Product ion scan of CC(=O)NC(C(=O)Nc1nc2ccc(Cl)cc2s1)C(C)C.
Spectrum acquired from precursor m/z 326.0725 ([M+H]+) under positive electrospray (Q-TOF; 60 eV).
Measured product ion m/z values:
72.0809 = 413
98.9997 = 31
108.0025 = 46
122.0062 = 88
123.0142 = 150
126.0102 = 39
142.9717 = 85
149.0181 = 41
150.0251 = 999
157.9824 = 135
184.9941 = 466
Ion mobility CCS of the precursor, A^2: 174.6
